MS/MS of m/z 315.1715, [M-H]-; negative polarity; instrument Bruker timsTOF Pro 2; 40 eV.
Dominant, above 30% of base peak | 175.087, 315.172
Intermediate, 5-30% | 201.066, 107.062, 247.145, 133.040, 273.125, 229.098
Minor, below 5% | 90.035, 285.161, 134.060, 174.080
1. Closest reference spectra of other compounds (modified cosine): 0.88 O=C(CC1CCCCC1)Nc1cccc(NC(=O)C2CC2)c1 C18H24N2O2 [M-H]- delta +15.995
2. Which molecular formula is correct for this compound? C18H24N2O3
3. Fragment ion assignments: 201.066 C11H9N2O2-, 175.087 C10H11N2O-, 107.062 C6H7N2-
4. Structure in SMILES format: c1ccc(NC(=O)C(C)C2CCOCC2)cc1NC(=O)C1CC1
5. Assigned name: N-{3-[2-(oxan-4-yl)propanamido]phenyl}cyclopropanecarboxamide
